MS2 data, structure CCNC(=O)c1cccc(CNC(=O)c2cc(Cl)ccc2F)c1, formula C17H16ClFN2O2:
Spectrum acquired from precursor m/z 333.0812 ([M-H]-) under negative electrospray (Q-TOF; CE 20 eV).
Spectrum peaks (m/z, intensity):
Ion m/z,Relative intensity
203.082,100
128.991,14
175.087,5
CCS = 179.0
